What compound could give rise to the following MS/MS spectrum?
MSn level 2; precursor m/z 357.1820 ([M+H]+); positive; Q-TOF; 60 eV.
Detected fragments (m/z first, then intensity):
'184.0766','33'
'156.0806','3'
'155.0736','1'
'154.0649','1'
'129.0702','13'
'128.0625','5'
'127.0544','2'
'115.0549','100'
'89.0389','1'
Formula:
C20H24N2O4
What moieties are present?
carboxylic acid; amide; benzene ring
Molecular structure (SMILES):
Cn1c(C(=O)N(CCC(=O)O)C2CCOCC2)ccc1-c1ccccc1
